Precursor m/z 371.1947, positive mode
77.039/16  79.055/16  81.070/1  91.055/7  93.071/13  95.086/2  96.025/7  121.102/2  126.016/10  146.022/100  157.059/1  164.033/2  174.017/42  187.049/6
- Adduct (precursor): [M+H]+
- Formulas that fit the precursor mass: C11H28Cl2N10 (-0.3 ppm), C15H35N2O2PS2 (-0.9 ppm), C19H25F3N2O2 (+1.7 ppm), C16H26N4O6 (+5.9 ppm), C17H24F6N2 (+8.3 ppm); 64 CHNOPSFCl formulas within 10 ppm
- Chemical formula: C19H25F3N2O2
- Note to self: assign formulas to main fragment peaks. 187.049 C8H6F3N2+, 174.017 C7H3F3NO+, 146.022 C6H3F3N+
- Which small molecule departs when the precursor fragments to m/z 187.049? C11H20O2
- Any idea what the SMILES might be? CCOC1CC(N(C)C(=O)c2ccc(C(F)(F)F)nc2)C12CCCCC2
- Instrument: Bruker timsTOF Pro 2
- Which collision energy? 60 eV
- CCS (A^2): 187.5
